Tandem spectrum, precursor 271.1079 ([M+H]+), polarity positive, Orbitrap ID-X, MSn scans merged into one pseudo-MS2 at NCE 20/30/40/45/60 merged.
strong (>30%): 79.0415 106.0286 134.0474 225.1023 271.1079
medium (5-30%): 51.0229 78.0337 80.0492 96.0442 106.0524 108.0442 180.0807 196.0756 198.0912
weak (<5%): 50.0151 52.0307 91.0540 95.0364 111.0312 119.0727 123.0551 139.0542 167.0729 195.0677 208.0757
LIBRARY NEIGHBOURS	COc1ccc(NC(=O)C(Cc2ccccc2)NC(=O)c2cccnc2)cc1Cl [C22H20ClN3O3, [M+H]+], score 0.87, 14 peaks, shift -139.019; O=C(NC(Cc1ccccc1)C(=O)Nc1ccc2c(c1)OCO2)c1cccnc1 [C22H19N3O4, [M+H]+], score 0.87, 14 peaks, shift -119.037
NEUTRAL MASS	270.1004
CANDIDATE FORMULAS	C7H16ClFN6O2 (-0.4 ppm), C15H14N2O3 (+0.7 ppm), C8H14N8OS (-1.9 ppm), C9H15N6O2P (+4.5 ppm); 13 CHNOPSFCl formulas within 5 ppm
FORMULA	C15H14N2O3
SMILES	O=C(NC(Cc1ccccc1)C(=O)O)c1cccnc1
